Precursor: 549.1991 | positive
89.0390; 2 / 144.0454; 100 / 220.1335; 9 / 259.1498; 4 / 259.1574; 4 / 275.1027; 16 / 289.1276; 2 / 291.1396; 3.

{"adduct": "[2M+H]+", "formula": "C14H14N2O4", "precursor_ion": "C28H29N4O8+", "smiles": "O=C(O)C1COCCN1C(=O)c1ccc2[nH]ccc2c1", "name": "4-(1H-indole-5-carbonyl)morpholine-3-carboxylic acid", "instrument": "Bruker timsTOF Pro 2", "collision_energy": "40 eV", "ccs": "222.6"}
